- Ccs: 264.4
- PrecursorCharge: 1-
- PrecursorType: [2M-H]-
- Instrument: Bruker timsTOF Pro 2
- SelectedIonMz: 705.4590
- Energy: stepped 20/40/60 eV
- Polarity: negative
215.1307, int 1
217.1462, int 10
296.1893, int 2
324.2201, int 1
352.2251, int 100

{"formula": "C19H27N7", "smiles": "c1c(CN2CC(c3nc(C4CC4)n[nH]3)C(C3CC3)C2)nnn1C1CCC1"}
